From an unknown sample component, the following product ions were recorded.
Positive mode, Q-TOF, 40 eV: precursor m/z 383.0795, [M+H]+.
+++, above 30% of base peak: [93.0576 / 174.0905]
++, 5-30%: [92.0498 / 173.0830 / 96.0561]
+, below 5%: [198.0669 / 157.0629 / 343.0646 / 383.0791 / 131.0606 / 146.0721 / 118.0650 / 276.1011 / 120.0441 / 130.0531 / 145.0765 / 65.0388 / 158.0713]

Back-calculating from [M+H]+, 383.0795 - 1.0073 yields a neutral mass of 382.0722 Da.
Accurate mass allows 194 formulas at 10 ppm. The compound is C16H13F3N4O2S (+2.9 ppm, 11 rings plus double bonds).
Fragment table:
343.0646 C16H12FN4O2S+, loss of F2H2
96.0561 C4H6N3+, loss of C12H8F3NO2S
92.0498 C6H6N+, loss of C10H8F3N3O2S
Fragment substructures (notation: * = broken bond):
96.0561 *Cn1ccc(N*)n1
92.0498 *Cc1ccccn1
The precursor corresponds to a C16H13F3N4O2S species with structure O=S(=O)(Nc1ccn(Cc2ccccn2)n1)c1ccccc1C(F)(F)F.
